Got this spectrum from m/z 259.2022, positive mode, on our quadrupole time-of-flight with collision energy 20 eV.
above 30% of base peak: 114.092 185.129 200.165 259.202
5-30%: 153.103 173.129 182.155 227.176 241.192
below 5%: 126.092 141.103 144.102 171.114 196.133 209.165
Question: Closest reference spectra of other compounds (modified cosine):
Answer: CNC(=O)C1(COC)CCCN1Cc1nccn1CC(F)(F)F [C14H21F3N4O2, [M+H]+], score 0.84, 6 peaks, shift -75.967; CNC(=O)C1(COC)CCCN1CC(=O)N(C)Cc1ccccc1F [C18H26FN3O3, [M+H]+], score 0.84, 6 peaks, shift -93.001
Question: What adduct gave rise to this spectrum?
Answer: [M+H]+
Question: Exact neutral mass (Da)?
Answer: 258.1943
Question: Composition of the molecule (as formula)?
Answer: C13H26N2O3
Question: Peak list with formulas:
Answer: 241.192 C13H25N2O2+, 227.176 C12H23N2O2+, 200.165 C11H22NO2+, 185.129 C9H17N2O2+, 182.155 C11H20NO+, 173.129 C8H17N2O2+, 153.103 C8H13N2O+, 114.092 C6H12NO+
Question: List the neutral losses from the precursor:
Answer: H2O (water) to 241.192, CH4O (methanol) to 227.176
Question: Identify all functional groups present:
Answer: amide; alcohol; methoxy; tertiary amine; pyrrolidine
Question: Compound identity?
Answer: 1-(3-hydroxy-3-methylbutyl)-2-(methoxymethyl)-N-methylpyrrolidine-2-carboxamide
Question: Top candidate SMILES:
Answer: CNC(=O)C1(COC)CCCN1CCC(C)(C)O
